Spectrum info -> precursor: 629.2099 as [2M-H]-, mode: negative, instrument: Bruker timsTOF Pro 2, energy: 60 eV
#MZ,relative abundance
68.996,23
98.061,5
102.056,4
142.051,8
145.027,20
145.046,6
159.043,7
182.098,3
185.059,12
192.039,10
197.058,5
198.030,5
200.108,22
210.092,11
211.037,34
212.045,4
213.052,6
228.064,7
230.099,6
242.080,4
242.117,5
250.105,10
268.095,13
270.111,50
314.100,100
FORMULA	C15H16F3NO3
FRAGMENTS	314.100 C15H15F3NO3-; 270.111 C14H15F3NO-; 250.105 C14H14F2NO-; 211.037 C11H6F3O-; 210.092 C14H12NO-; 200.108 C13H14NO-; 185.059 C10H8F3-; 68.996 CF3-
SMILES	CC(C(=O)O)N(C)C(=O)C1CC1c1ccccc1C(F)(F)F
